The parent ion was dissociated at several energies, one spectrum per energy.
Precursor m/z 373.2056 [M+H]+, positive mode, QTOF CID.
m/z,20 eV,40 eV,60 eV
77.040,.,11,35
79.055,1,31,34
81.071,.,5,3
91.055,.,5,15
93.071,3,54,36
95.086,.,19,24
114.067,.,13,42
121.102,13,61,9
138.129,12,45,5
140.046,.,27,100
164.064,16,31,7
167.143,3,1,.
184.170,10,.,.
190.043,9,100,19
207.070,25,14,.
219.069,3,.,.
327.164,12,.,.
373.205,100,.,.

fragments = 327.164 C15H21F2N4O2+; 207.070 C6H9F2N4O2+; 190.043 C6H6F2N3O2+; 184.170 C11H22NO+; 164.064 C5H8F2N3O+; 138.129 C9H16N+; 114.067 C4H8N3O+; 95.086 C7H11+
formula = C17H26F2N4O3
smiles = CCOC1CC(NC(=O)Nc2cc(OC(F)F)n(C)n2)C12CCCCC2
